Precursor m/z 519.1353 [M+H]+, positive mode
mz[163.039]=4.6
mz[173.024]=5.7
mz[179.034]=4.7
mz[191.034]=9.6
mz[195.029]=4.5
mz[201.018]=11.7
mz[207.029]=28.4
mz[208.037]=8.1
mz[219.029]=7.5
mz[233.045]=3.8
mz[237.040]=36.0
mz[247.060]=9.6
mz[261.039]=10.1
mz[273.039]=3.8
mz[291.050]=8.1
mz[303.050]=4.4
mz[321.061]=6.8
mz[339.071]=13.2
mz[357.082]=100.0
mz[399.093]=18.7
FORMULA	C21H26O15
NEUTRAL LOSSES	C6H10O5 (an anhydrohexose) to 357.082; C6H12O6 (a hexose) to 339.071
CLASS	Coumarins and derivatives / Coumarin glycosides
SMILES	O=c1ccc2c(O)c(C3OC(CO)C(O)C(O)C3O)c(O)c(OC3OC(CO)C(O)C(O)C3O)c2o1
INSTRUMENT	Orbitrap ID-X, MSn scans merged into one pseudo-MS2
COLLISION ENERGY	NCE 15/20/40/60 merged
